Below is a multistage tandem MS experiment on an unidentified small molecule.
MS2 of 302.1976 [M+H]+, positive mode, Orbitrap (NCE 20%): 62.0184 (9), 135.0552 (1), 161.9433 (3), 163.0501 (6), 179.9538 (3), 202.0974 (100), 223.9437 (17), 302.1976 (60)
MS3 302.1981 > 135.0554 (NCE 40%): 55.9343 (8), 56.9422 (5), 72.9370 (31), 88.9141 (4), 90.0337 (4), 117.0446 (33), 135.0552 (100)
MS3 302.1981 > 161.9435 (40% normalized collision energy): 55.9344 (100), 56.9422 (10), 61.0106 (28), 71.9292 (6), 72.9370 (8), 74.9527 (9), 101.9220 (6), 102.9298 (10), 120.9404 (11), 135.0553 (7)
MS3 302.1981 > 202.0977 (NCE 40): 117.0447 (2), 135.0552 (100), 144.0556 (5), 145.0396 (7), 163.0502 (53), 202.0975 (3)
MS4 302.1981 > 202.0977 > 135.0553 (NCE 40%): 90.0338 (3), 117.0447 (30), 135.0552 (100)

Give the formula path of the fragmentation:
C16H24N5O+ -(C5H12N2)-> C11H12N3O+
1. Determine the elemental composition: C16H23N5O
2. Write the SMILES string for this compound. CC(CNC(=O)c1ccc2cc[nH]c2n1)N1CCN(C)CC1
